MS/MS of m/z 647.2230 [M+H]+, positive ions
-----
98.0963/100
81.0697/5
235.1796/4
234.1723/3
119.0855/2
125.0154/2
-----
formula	C30H39ClN6O4S2
diagnostic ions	125.0154 = chlorobenzyl
smiles	CNc1nccc(CN(C2CCC(N)CC2)S(=O)(=O)c2ccc(S(=O)(=O)N(Cc3ccc(Cl)cc3)C3CCCC3)cc2)n1
name	Deltasonamide 2
instrument	Orbitrap ID-X
collision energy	NCE 20
